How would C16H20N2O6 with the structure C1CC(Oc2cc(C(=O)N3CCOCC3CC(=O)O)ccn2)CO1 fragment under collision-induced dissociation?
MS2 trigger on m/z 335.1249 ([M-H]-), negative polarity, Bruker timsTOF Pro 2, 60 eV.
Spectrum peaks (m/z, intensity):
mz:93.023 rel_int:100 ann:C5H3NO-
mz:164.072 rel_int:11 ann:C9H10NO2-
mz:94.030 rel_int:9 ann:C5H4NO-
mz:106.069 rel_int:4
mz:134.061 rel_int:2 ann:C8H8NO-
CCS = 178.2
